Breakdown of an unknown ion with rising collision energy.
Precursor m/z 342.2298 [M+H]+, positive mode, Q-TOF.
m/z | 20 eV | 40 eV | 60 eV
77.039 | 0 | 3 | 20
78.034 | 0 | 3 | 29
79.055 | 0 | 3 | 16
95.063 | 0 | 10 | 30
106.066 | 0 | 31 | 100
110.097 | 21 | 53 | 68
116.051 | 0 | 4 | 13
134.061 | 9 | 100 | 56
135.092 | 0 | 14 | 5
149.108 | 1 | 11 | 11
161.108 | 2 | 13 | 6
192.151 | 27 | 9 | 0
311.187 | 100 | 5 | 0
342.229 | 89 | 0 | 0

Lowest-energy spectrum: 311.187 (C18H23N4O+) on top. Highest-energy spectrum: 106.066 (C7H8N+) on top.
1. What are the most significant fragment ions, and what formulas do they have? 311.187 C18H23N4O+; 192.151 C11H18N3+; 161.108 C10H13N2+; 149.108 C9H13N2+; 135.092 C8H11N2+; 134.061 C8H8NO+; 116.051 C8H6N+; 110.097 C7H12N+
2. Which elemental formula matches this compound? C19H27N5O
3. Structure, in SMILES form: N(CC1CCCN(C)C1c1ccnn1C)C(=O)c1ccncc1CC
